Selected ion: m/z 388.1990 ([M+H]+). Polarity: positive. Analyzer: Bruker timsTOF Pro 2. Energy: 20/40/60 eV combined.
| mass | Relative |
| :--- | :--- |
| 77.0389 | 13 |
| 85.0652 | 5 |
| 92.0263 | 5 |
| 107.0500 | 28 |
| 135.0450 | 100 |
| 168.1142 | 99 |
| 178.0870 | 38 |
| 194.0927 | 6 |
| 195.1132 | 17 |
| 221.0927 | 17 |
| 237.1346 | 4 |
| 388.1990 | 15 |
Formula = C19H25N5O4
Smiles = COc1cccc(C(=O)NCCNC(=O)Nc2cnn(CC3CCCO3)c2)c1
